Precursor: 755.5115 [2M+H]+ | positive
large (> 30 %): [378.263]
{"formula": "C18H31N7O2", "instrument": "Bruker timsTOF Pro 2", "collision_energy": "40 eV"}
